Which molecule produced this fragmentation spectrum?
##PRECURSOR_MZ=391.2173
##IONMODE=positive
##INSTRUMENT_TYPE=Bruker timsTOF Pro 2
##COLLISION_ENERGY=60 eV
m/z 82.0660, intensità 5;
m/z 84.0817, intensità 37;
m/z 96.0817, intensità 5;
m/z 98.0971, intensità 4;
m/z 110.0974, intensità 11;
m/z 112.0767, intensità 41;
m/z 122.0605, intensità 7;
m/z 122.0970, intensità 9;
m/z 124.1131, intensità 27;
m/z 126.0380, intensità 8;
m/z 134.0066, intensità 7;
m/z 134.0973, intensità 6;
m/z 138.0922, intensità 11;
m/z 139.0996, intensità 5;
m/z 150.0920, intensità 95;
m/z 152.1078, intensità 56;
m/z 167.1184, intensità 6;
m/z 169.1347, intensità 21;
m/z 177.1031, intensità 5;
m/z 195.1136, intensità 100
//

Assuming [M+H]+, what neutral mass results? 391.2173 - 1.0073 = 390.2100 Da.
Got 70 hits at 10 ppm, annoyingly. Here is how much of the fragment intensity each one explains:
C17H31FN4O3S -0.2 ppm, 98%
C20H30N4O2S +2.8 ppm, 100%
C22H28F2N2O2 -4.8 ppm, 100%
C17H28F2N4O4 +5.5 ppm, 100%
On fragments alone C20H30N4O2S and C22H28F2N2O2 are a draw. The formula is C20H30N4O2S (+2.8 ppm, RDBE 8).
MS2 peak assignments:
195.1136 C10H15N2O2+, loss of C10H16N2S
152.1078 C9H14NO+, loss of C11H17N3OS
150.0920 C9H12NO+, loss of C11H19N3OS
112.0767 C6H10NO+, loss of C14H21N3OS
84.0817 C5H10N+, loss of C15H21N3O2S; tetrahydropyridinium (piperidine type)
Structure: O=C1CC(C2CCCCN2C(=O)NCC(c2cccs2)N2CCCC2)CN1 (C20H30N4O2S).
